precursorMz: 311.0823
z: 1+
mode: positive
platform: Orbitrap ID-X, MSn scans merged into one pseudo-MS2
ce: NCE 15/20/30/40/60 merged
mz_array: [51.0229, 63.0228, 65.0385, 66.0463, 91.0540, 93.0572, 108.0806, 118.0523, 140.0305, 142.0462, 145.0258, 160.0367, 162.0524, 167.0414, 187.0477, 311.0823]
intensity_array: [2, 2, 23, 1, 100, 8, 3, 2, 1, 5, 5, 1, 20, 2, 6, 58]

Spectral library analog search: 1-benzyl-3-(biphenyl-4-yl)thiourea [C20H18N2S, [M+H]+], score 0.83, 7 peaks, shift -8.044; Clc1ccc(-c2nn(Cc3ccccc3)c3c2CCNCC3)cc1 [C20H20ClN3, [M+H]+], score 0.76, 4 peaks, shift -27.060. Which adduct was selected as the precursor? [M+H]+. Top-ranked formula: C15H13F3N2S. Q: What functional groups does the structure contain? aniline nitrogen, benzene ring, trifluoromethyl. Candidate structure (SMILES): FC(F)(F)c1cccc(NC(=S)NCc2ccccc2)c1.
